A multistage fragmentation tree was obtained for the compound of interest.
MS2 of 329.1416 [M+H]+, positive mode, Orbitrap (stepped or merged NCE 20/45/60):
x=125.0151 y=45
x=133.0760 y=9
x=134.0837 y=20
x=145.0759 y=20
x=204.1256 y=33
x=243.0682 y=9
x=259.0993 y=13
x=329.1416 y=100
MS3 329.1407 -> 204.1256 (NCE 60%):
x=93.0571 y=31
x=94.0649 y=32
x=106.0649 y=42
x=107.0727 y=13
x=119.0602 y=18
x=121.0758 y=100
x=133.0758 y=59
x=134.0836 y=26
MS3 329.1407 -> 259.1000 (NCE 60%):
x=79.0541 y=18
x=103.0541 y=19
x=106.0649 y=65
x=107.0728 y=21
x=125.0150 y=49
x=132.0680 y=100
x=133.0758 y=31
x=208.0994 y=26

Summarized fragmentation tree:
C19H22ClN2O+ -(C7H6Cl)-> C12H16N2O+
C19H22ClN2O+ -(C4H6O)-> C15H16ClN2+
formula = C19H21ClN2O
smiles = CC1CCN(c2cc(N)cc(C(=O)c3ccc(Cl)cc3)c2)CC1
